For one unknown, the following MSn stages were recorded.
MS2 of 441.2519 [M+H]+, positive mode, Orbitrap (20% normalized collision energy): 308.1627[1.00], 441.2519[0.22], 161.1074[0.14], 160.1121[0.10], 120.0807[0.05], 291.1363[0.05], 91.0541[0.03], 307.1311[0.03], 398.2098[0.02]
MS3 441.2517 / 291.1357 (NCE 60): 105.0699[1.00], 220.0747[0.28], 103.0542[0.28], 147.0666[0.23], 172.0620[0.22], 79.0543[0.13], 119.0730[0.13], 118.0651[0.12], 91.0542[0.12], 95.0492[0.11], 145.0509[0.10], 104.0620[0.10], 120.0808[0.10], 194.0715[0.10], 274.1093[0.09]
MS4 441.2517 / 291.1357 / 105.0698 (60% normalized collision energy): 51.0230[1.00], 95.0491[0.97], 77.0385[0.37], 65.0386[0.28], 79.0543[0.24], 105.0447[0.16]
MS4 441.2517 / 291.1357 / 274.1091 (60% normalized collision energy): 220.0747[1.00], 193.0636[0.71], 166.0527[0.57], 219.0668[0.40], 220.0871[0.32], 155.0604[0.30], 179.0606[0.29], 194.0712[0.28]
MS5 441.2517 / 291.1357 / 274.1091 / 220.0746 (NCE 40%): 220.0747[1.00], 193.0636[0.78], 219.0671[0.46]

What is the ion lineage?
C25H29N8+, minus C9H14N2 gives C16H15N6+, minus C8H6N6 gives C8H9+
C25H29N8+, minus C9H14N2 gives C16H15N6+, minus H3N gives C16H12N5+, minus C3H4N gives C13H8N4+
Q: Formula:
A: C25H28N8
Q: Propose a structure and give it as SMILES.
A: NCc1cccc(CNc2ncnc3c(N4CCN(Cc5ccccc5)CC4)ncnc23)c1
